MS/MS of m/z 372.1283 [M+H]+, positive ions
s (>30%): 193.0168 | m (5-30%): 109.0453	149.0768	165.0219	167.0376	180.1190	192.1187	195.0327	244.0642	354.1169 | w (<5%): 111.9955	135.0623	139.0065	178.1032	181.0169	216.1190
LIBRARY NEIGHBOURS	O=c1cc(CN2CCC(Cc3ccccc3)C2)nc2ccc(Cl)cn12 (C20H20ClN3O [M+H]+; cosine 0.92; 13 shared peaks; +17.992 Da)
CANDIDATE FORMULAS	C20H19ClFN3O (+2.6 ppm), C13H21F3N3O4P (-3.1 ppm), C9H18F5N5O5 (-4.8 ppm); 98 CHNOPSFCl formulas within 10 ppm
FORMULA	C20H19ClFN3O
FRAGMENTS	193.0168 C9H6ClN2O+, 192.1187 C12H15FN+, 167.0376 C8H8ClN2+, 165.0219 C8H6ClN2+, 149.0768 C10H10F+
SMILES	O=c1cc(CN2CCC(Cc3ccc(F)cc3)C2)nc2ccc(Cl)cn12
INSTRUMENT	Bruker timsTOF Pro 2
COLLISION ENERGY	40 eV
CCS	185.4
